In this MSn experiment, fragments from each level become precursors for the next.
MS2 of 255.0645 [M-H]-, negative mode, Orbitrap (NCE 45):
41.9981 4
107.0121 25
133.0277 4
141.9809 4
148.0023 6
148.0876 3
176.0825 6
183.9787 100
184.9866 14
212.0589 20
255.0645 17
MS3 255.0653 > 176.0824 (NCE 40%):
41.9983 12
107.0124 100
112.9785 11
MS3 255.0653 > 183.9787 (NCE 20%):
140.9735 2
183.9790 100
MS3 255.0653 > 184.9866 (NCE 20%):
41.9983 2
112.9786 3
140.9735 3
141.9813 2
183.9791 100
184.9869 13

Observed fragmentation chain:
C10H12ClN4O2- -(C5H11)-> C5HClN4O2-
C10H12ClN4O2- -(C5H10)-> C5H2ClN4O2-
Assigned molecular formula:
C10H13ClN4O2
State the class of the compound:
Organoheterocyclic compounds > Imidazopyrimidines > Purines and purine derivatives
2D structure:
CCCCCn1c(=O)[nH]c(=O)c2[nH]c(Cl)nc21
